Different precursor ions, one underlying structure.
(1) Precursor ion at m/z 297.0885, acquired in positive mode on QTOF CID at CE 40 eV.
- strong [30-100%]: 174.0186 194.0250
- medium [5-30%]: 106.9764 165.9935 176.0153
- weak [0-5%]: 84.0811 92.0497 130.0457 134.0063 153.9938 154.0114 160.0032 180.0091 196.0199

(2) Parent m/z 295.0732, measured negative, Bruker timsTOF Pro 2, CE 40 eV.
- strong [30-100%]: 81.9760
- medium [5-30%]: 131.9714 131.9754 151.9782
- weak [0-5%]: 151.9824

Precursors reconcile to 296.0812 from 297.0885 as [M+H]+; 296.0805 from 295.0732 as [M-H]-.
- Molecular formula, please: C11H15F3N2O2S
- Label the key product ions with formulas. from the [M-H]- precursor, 151.9782 C4HF3NS-; 131.9714 C4F2NS-; 81.9760 C3NS-
- Annotation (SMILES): CCC(NC(=O)C(C)OC)c1nc(C(F)(F)F)cs1
- Identify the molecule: 2-methoxy-N-{1-[4-(trifluoromethyl)-1,3-thiazol-2-yl]propyl}propanamide
